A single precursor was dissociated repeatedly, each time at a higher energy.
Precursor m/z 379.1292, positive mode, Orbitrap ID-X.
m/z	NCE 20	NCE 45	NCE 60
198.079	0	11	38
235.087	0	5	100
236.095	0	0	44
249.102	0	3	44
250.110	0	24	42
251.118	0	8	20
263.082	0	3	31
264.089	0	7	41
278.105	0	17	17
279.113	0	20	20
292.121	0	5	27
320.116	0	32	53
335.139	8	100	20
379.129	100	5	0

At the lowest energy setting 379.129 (C21H19N2O5+) is the base peak; at the highest, 235.087 (C15H11N2O+) is.
ADDUCT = [M+H]+
FRAGMENTS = 335.139 C20H19N2O3+, 320.116 C19H16N2O3+, 292.121 C18H16N2O2+, 279.113 C17H15N2O2+, 278.105 C17H14N2O2+, 264.089 C16H12N2O2+, 263.082 C16H11N2O2+, 251.118 C16H15N2O+
FORMULA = C21H18N2O5
CLASS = Alkaloids and derivatives / Camptothecins
NAME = 9-Methoxycamptothecin
SMILES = CCC1(O)C(=O)OCc2c1cc1n(c2=O)Cc2cc3c(OC)cccc3nc2-1
MAIN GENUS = Nothapodytes
